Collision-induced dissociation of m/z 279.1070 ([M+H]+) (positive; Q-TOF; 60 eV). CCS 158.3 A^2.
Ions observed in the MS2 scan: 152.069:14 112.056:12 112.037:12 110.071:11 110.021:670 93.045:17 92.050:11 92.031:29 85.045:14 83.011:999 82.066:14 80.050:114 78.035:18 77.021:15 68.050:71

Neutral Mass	278.0991
Formula	C10H13F3N4O2
Rdbe	5
Groups	amide; secondary amine; trifluoromethyl
Smiles	Cc1nc(C(=O)NC2CC(NCC(F)(F)F)C2)no1
